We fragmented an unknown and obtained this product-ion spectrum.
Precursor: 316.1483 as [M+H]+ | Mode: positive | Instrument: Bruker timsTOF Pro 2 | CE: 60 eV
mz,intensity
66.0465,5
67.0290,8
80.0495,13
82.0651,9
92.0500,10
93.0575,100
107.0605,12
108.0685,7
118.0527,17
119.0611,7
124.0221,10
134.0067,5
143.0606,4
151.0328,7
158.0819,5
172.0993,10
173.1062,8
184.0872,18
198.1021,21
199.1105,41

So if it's [M+H]+, the molecule itself is 316.1483 - 1.0073 = 315.1410 Da.
Elemental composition C17H21N3OS (+1.6 ppm, RDBE 9), picked from 34 formulas within 10 ppm.
Given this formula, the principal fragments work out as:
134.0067 C7H4NS+, loss of C10H18N2O
124.0221 C6H6NS+, loss of C11H16N2O
108.0685 C6H8N2+, loss of C11H14NOS
107.0605 C6H7N2+, loss of C11H15NOS
93.0575 C6H7N+, loss of C11H15N2OS
92.0500 C6H6N+, loss of C11H16N2OS
82.0651 C5H8N+, loss of C12H14N2OS
80.0495 C5H6N+, loss of C12H16N2OS
66.0465 C5H6+, loss of C12H16N3OS
Fragment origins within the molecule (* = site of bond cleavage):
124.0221 *Nc1ccc(S*)cc1
108.0685 *c1nc(C)cc(C)n1
107.0605 *c1nc(C)cc(C)n1
93.0575 *Nc1ccc(*)cc1
The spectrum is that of N-{4-[(4,6-dimethylpyrimidin-2-yl)sulfanyl]phenyl}-2-methylbutanamide, C17H21N3OS, SMILES CCC(C)C(=O)Nc1ccc(Sc2nc(C)cc(C)n2)cc1.
